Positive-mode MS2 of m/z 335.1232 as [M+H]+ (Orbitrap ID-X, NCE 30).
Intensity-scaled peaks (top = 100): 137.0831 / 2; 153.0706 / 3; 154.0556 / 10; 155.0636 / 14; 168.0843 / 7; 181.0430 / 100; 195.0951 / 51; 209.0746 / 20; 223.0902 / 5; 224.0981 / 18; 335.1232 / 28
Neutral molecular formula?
C17H19FN2O2S
What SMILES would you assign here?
Fc1ccc(OC(CC)C(=O)Nc2nc3c(s2)CCCC3)cc1
